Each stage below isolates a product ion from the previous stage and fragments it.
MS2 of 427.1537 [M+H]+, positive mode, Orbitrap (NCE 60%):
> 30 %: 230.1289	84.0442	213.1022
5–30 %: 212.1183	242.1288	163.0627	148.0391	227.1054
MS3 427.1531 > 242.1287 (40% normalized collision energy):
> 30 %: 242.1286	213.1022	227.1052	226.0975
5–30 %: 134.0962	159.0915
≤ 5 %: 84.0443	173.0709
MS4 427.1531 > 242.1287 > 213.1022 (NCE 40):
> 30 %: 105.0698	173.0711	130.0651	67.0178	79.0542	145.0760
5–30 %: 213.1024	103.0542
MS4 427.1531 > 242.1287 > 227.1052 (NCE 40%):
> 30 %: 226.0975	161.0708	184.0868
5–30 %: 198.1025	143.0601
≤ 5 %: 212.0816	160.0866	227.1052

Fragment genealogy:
C22H24ClN4O3+ -(C8H8ClNO2)-> C14H16N3O+ -(CH3N)-> C13H13N2O+
C22H24ClN4O3+ -(C8H8ClNO2)-> C14H16N3O+ -(CH3)-> C13H13N3O+
{"formula": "C22H23ClN4O3", "smiles": "C(C(=O)Nc1ccc(OC)c(Cl)c1)n1c(Nc2cc(C)cc(C)c2)nc(C)cc1=O"}
